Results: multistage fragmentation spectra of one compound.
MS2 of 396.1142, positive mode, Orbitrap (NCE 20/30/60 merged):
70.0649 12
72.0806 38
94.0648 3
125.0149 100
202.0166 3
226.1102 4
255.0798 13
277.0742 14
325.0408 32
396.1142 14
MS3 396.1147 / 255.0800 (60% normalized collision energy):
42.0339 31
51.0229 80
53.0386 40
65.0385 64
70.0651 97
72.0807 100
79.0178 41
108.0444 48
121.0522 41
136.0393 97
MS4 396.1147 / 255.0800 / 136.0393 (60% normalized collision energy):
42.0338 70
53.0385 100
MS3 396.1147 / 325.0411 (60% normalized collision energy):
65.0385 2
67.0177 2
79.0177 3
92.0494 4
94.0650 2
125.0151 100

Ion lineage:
C18H23ClN3O3S+, minus C7H8ClN gives C11H15N2O3S+
C18H23ClN3O3S+, minus C4H9N gives C14H14ClN2O3S+
Anyone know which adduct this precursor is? [M+H]+. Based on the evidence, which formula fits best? C18H22ClN3O3S. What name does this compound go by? N-[(2-CHLOROPHENYL)METHYL]-3,5-DIMETHYL-4-(PYRROLIDINE-1-SULFONYL)-1H-PYRROLE-2-CARBOXAMIDE. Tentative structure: Cc1[nH]c(C(=O)NCc2ccccc2Cl)c(C)c1S(=O)(=O)N1CCCC1.
